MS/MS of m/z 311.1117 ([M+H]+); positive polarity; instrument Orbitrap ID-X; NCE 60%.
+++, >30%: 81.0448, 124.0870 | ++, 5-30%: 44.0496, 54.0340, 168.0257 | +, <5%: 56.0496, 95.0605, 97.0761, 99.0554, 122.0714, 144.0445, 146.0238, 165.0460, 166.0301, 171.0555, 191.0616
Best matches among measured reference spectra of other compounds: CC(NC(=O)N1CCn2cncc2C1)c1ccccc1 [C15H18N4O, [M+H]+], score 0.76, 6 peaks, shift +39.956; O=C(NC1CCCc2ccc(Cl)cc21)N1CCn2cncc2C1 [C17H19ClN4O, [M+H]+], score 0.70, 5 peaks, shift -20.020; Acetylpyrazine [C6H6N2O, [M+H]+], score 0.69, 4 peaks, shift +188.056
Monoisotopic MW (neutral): 310.1041
Candidate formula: C14H13F3N4O
Determine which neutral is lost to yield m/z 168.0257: C6H10FN3
Predicted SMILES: O=C(Nc1ccccc1C(F)(F)F)N1CCn2cncc2C1
